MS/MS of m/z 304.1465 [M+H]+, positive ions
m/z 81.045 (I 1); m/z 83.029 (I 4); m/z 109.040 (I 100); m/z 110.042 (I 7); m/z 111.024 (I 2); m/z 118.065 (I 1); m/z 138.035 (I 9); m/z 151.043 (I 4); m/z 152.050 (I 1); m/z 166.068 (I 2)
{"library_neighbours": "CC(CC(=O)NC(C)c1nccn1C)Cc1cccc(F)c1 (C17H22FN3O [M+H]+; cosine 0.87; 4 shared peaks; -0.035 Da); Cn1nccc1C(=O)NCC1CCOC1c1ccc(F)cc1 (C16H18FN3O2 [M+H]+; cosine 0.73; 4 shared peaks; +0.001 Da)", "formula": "C16H18FN3O2", "precursor_ion": "C16H19FN3O2+", "smiles": "CCn1nc(C)cc1C(=O)N1CC(C)Oc2cc(F)ccc21", "instrument": "Bruker timsTOF Pro 2", "collision_energy": "60 eV", "ccs": "169.6"}
